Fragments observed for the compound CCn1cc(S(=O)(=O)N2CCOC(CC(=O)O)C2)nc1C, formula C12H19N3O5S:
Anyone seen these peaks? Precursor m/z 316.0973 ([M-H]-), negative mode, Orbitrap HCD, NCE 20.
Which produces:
83.0133, 63 C4H3O2-
173.0384, 564 C6H9N2O2S-
232.0755, 656 C8H14N3O3S-
316.0968, 999 C12H18N3O5S-
